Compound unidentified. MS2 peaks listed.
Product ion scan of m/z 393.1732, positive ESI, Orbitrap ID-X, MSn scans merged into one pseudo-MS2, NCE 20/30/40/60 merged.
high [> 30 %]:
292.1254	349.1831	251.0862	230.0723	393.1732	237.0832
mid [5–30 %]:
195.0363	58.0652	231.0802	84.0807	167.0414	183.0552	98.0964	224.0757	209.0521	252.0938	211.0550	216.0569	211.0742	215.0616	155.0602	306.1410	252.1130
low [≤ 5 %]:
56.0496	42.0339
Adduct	[M+H]+
Formula	C19H22F2N4O3
Smiles	CC1CN(c2c(F)c(N)c3c(=O)c(C(=O)O)cn(C4CC4)c3c2F)CC(C)N1
Name	sparfloxacin
